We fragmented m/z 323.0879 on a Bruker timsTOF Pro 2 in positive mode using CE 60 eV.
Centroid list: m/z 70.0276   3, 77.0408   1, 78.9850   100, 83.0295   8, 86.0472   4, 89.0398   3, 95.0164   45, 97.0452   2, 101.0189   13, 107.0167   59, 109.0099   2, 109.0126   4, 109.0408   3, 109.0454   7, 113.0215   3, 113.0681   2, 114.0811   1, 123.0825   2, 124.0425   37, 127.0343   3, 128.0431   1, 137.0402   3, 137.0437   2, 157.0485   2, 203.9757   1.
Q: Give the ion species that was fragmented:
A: [M+H]+
Q: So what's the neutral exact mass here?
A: 322.0799
Q: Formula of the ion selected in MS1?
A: C12H17F2N2O4S+
Q: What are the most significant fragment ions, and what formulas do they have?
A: 107.0167 C3H7O2S+, 95.0164 C2H7O2S+, 78.9850 CH3O2S+
Q: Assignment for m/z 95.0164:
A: C2H7O2S+
Q: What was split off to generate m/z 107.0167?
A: C9H10F2N2O2
Q: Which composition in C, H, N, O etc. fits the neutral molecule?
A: C12H16F2N2O4S
Q: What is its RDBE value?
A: 5
Q: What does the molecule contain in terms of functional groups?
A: urea; benzene ring; aryl fluoride
Q: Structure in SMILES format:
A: c1c(F)ccc(OCCNC(=O)NCCS(C)(=O)=O)c1F
